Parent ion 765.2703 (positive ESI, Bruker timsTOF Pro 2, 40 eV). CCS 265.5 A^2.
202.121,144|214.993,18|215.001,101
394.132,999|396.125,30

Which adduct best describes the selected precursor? [2M+Na]+. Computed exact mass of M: 371.1416. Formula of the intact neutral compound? C18H21N5O2S. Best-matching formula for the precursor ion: C36H42N10NaO4S2+. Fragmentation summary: 202.121 C11H17NNaO+. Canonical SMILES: CCC(O)CN(Cc1ccccc1)C(=O)Nc1c[nH]nc1-c1nccs1.
